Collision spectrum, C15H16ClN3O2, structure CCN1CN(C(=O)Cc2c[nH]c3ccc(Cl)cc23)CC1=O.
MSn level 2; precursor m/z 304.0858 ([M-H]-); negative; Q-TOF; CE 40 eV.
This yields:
[113.073,55] C5H9N2O-|[150.012,100] C8H5ClN-|[162.010,56] C9H5ClN-|[163.021,9]|[164.028,46] C9H7ClN-|[176.028,95] C10H7ClN-|[191.014,84]|[304.088,13] C15H15ClN3O2-
